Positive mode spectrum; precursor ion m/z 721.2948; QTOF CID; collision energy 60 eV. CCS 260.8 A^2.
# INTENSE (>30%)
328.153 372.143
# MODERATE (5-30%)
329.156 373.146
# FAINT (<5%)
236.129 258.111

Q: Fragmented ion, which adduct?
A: [2M+Na]+
Q: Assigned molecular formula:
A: C18H23NO6
Q: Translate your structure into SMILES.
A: COCCN1C(=O)CCC(C(=O)O)C1c1cccc2c1OCCCO2
